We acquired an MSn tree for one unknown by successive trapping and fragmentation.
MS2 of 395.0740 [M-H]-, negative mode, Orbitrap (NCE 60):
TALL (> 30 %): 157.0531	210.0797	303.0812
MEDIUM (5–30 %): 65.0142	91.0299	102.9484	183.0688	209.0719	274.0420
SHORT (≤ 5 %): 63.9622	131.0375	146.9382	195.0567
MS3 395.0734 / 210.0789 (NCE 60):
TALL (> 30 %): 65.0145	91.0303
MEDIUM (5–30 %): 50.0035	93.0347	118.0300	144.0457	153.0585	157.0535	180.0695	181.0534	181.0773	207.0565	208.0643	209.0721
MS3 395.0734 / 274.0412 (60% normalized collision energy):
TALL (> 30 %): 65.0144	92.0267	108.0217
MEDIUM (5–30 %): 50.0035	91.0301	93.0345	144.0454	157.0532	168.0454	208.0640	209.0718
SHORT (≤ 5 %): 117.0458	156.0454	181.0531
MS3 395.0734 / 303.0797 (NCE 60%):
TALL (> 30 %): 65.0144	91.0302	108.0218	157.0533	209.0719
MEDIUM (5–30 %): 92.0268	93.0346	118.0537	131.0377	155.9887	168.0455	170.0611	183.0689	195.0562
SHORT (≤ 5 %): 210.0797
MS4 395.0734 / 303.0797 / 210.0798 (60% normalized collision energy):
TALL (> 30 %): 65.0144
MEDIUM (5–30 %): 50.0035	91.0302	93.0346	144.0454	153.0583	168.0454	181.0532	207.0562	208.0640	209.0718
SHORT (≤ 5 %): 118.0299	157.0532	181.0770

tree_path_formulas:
C17H19N2O5S2-, minus C4H9O2S gives C13H10N2O3S-
C17H19N2O5S2-, minus C2H4O2S gives C15H15N2O3S-
Question: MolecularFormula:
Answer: C17H20N2O5S2
Question: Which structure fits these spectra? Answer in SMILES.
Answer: CCOc1ccc(S(=O)(=O)Nc2cccc(N3CCCS3(=O)=O)c2)cc1
